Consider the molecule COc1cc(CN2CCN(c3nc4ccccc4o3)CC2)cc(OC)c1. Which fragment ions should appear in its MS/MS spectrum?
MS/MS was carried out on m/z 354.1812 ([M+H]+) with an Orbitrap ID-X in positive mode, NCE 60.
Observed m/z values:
+++ (> 30 %): 151.0753 | ++ (5–30 %): 77.0383,91.0539,95.0489,96.0805,121.0647 | + (≤ 5 %): 68.0492,93.0696,108.0568,123.0804,130.0650,135.0552,136.0519
